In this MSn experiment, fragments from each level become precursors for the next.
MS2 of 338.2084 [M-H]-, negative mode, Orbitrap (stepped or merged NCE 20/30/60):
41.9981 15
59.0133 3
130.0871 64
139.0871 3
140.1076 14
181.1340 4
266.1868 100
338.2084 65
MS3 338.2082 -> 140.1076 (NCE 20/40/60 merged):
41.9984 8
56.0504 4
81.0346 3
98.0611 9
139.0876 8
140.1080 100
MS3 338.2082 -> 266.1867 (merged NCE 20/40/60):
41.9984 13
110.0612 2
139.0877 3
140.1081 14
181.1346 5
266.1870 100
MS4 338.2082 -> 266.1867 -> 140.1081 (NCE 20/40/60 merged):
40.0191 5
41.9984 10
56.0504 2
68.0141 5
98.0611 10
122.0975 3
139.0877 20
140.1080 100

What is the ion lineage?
C17H28N3O4- -(C9H14N2O3)-> C8H14NO-
C17H28N3O4- -(C3H4O2)-> C14H24N3O2- -(C6H10N2O)-> C8H14NO-
1. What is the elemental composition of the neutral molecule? C17H29N3O4
2. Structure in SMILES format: CC(C)N(CCC(=O)O)C(=O)C1CCCN(C(=O)N2CCCC2)C1
